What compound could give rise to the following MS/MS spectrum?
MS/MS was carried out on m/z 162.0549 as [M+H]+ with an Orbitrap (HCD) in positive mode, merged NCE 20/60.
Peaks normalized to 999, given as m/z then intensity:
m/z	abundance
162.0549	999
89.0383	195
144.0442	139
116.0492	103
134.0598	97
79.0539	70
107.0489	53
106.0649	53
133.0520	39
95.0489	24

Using [M+H]+, the arithmetic 162.0549 - 1.0073 gives 161.0476 Da for M.
Against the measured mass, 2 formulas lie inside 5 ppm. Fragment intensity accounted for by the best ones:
C9H7NO2 -0.3 ppm, 100%
C4H8ClN5 +5.0 ppm, 0%
C9H7NO2 accounts for m/z 144.0442 as C9H6NO+, something the runner-up C4H8ClN5 cannot do.
Selected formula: C9H7NO2 (error -0.3 ppm, RDBE 7).
Candidate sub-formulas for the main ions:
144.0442 C9H6NO+, loss of water (H2O)
134.0598 C8H8NO+, loss of carbon monoxide (CO)
133.0520 C8H7NO+, loss of CHO
116.0492 C8H6N+, loss of CH2O2
Annotated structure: Jineol (C9H7NO2), Oc1cnc2c(O)cccc2c1
Chemical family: Organoheterocyclic compounds > Quinolines and derivatives
Which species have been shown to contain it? Scolopendra subspinipes
